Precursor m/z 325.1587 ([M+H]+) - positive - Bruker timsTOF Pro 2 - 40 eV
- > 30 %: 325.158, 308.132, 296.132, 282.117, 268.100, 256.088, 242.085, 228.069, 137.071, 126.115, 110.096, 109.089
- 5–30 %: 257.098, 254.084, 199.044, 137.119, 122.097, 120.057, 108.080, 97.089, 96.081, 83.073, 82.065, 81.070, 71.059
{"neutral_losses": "H3N (ammonia) to 308.132", "formula": "C16H24N2O3S", "smiles": "C12CNCC1CCCN2CCOc1cccc(S(C)(=O)=O)c1"}
